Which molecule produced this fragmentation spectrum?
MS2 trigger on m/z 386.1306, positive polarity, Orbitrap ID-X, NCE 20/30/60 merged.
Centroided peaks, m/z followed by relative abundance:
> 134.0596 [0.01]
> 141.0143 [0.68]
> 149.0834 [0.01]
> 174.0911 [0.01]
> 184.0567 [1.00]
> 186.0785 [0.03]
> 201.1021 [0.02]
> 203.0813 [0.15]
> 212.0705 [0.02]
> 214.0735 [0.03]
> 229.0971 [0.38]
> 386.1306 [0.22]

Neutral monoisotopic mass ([M+H]+): 386.1306 - 1.0073 = 385.1233 Da
62 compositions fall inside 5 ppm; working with C20H17F2N3O3 (-1.2 ppm; RDBE 13).
Proposed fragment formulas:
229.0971 C13H13N2O2+, loss of C7H5F2NO
214.0735 C12H10N2O2+, loss of C8H8F2NO
203.0813 C11H11N2O2+, loss of C9H7F2NO
186.0785 C11H10N2O+, loss of C9H8F2NO2
184.0567 C9H8F2NO+, loss of C11H10N2O2
141.0143 C7H3F2O+, loss of C13H15N3O2
Structural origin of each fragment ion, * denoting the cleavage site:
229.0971 *CCn1nc(-c2ccc(OC)cc2)ccc1=O
214.0735 *Cn1nc(-c2ccc(OC)cc2)ccc1=O
203.0813 *n1nc(-c2ccc(OC)cc2)ccc1=O
186.0785 *Cn1nc(-c2ccc(*)cc2)ccc1=O
Confirmed: COc1ccc(-c2ccc(=O)n(CCNC(=O)c3c(F)cccc3F)n2)cc1 (C20H17F2N3O3).
